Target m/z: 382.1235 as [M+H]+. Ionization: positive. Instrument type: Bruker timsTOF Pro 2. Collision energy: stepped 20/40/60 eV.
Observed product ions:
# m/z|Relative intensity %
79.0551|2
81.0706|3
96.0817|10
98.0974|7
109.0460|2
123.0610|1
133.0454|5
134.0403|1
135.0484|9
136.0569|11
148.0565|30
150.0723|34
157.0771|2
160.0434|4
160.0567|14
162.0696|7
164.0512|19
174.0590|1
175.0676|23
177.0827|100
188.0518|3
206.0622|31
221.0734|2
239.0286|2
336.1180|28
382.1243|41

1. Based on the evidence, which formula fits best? C17H20FN3O4S
2. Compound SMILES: O=C(O)C(Cc1c[nH]c2cc(F)ccc12)NS(=O)(=O)N1CC2CCC1C2
